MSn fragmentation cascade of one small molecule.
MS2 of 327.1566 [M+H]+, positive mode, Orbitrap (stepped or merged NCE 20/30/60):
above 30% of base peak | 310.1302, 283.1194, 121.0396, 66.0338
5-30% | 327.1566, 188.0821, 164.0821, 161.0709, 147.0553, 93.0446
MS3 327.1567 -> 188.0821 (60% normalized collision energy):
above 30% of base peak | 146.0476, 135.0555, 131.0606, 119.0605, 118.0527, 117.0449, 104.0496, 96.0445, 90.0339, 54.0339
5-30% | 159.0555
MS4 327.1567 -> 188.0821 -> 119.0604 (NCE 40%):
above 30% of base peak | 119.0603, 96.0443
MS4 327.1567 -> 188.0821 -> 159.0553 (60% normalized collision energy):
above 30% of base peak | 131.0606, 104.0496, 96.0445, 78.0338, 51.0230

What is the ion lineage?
C16H19N6O2+ -(C6H9N3O)-> C10H10N3O+ -(C3H3NO)-> C7H7N2+
C16H19N6O2+ -(C6H9N3O)-> C10H10N3O+ -(CH3N)-> C9H7N2O+
FORMULA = C16H18N6O2
SMILES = Cc1ncncc1C(=O)N1CCN(c2ncccc2C(N)=O)CC1
